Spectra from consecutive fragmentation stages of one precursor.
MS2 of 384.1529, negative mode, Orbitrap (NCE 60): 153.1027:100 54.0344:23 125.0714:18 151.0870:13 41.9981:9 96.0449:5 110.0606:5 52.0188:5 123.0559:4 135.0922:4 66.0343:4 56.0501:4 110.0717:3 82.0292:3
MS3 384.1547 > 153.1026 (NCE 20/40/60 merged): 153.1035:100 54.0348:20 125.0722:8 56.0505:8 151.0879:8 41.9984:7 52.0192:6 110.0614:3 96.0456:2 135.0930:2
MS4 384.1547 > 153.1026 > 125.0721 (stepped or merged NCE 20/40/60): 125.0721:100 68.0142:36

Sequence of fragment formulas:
C18H21F3N3O3- -(C10H8F3NO2)-> C8H13N2O- -(C2H4)-> C6H9N2O-
adduct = [M-H]-
formula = C18H22F3N3O3
smiles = C1(NC(=O)C2CCCN2C(=O)NCCc2ccc(OC(F)(F)F)cc2)CC1
